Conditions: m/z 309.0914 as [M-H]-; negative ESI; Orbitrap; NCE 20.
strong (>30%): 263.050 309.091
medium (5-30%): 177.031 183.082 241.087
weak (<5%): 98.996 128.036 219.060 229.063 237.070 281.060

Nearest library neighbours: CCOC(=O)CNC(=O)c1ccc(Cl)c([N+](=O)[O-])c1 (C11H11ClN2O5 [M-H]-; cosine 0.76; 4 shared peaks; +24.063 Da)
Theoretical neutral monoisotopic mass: 310.0987
Determine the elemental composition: C14H18N2O4S
Assigned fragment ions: 281.060 C12H13N2O4S-, 263.050 C12H11N2O3S-, 177.031 C8H5N2O3-
What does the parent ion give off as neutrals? C2H4 (ethylene) to 281.060; C2H6O (ethanol) to 263.050
Which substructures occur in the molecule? ester, amide, thioether, pyridine
Molecular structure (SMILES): CCOC(=O)CNC(=O)c1ccnc(OC2CCSC2)c1
